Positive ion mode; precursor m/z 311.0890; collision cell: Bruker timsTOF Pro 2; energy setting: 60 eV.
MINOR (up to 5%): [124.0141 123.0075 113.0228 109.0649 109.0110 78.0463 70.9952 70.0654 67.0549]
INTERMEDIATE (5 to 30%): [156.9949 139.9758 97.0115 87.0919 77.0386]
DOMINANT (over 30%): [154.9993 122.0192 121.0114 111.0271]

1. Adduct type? [M+H]+
2. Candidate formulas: C11H19O8P (-0.1 ppm), C14H18N2O2S2 (+2.4 ppm), C9H16F2N6S2 (-9.3 ppm); 64 CHNOPSFCl formulas within 10 ppm
3. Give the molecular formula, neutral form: C14H18N2O2S2
4. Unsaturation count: 7
5. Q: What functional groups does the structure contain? amide, thioether, piperazine, thiophene
6. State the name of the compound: 1-(4-{4H,6H,7H-thieno[3,2-c]thiopyran-4-carbonyl}piperazin-1-yl)ethan-1-one
7. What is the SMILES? CC(=O)N1CCN(C(=O)C2SCCc3sccc32)CC1
